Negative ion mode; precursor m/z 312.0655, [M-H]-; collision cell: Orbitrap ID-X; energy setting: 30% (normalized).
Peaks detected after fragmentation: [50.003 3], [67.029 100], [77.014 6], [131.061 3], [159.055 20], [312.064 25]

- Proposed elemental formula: C15H12ClN5O
- SMILES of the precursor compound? Cc1c(Cl)cccc1NC(=O)c1ccc(-n2ccnc2)nn1
